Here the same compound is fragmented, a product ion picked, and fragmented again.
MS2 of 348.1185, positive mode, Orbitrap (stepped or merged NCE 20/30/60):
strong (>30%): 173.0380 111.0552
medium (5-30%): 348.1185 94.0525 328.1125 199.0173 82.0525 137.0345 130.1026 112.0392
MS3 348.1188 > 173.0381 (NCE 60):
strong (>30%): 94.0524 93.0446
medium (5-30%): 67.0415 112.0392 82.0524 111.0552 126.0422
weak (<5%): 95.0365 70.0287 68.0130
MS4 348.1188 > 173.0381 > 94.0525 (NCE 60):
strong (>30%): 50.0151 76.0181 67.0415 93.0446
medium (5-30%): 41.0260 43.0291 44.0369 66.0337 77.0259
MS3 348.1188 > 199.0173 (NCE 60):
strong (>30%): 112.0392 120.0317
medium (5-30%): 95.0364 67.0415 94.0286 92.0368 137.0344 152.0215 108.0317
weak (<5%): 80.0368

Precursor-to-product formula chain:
C14H20F2N3O3S+ -(C8H11F2NO)-> C6H9N2O2S+ -(CH3O2S)-> C5H6N2+
C14H20F2N3O3S+ -(C7H13F2N)-> C7H7N2O3S+
1. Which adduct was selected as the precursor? [M+H]+
2. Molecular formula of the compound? C14H19F2N3O3S
3. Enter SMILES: CS(=O)(=O)c1ccnc(NC(=O)NCCC2CCC(F)(F)C2)c1
